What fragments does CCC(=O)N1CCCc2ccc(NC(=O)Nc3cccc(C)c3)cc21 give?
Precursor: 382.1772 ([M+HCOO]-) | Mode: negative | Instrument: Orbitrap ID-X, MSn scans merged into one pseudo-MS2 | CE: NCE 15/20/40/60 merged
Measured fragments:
106.0661 19 C7H8N-
119.0615 14 C7H7N2-
143.0614 7 C9H7N2-
145.0771 5 C9H9N2-
146.0486 4 C8H6N2O-
147.0927 71 C9H11N2-
175.0876 3 C10H11N2O-
203.1187 100 C12H15N2O-
336.1708 41 C20H22N3O2-
